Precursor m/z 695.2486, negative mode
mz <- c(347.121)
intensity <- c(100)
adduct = [2M-H]-
neutral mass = 348.1285
formula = C18H18F2N2O3
precursor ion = C36H35F4N4O6-
instrument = Bruker timsTOF Pro 2
collision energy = 40 eV
ccs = 252.7
